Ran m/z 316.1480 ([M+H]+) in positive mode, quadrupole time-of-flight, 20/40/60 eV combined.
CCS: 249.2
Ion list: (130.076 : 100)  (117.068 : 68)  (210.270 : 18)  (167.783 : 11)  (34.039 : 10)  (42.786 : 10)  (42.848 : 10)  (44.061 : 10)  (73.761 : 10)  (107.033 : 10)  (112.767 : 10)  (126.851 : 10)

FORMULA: C17H21N3OS
SMILES: Cc1ccccc1C(NC(=O)N(C)Cc1nccs1)C1CC1
NAME: 1-[cyclopropyl(2-methylphenyl)methyl]-3-methyl-3-[(1,3-thiazol-2-yl)methyl]urea
